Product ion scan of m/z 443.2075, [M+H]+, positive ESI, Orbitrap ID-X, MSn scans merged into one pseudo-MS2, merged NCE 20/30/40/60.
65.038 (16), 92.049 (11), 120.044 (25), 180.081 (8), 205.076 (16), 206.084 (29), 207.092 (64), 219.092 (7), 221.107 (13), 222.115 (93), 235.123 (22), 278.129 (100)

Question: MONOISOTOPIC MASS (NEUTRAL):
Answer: 442.2005
Question: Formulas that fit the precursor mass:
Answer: C26H26N4O3 (-0.6 ppm), C16H32F2N6O2S2 (+1.4 ppm), C19H31F4N2O3P (-1.4 ppm), C13H25F3N10O4 (-2.3 ppm); 79 CHNOPSFCl formulas within 5 ppm
Question: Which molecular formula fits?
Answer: C26H26N4O3
Question: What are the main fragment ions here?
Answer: 278.129 C17H16N3O+, 222.115 C15H14N2+, 207.092 C14H11N2+
Question: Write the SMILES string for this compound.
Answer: CCOC(=O)c1ccccc1NC(=O)NCC(c1cccnc1)c1cn(C)c2ccccc12
Question: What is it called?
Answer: ETHYL 2-({[2-(1-METHYL-1H-INDOL-3-YL)-2-(PYRIDIN-3-YL)ETHYL]CARBAMOYL}AMINO)BENZOATE
